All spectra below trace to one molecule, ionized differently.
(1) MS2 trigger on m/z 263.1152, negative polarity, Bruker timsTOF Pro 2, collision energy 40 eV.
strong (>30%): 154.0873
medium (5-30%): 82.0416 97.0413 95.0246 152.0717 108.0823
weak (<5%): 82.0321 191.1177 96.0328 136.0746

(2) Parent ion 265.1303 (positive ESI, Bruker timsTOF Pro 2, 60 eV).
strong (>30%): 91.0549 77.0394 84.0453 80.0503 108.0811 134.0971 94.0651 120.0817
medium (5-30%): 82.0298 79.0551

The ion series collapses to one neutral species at 264.1225 from 263.1152 as [M-H]-, 264.1230 from 265.1303 as [M+H]+.
Top-ranked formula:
C12H16N4O3
Peak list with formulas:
from the [M-H]- precursor, 154.0873 C8H12NO2-; 152.0717 C8H10NO2-; 108.0823 C7H10N-; 95.0246 C4H3N2O-; 82.0416 C3H4N3-
What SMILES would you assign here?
Cn1cc(C(=O)N2CCC3(C(=O)O)CCCC23)nn1
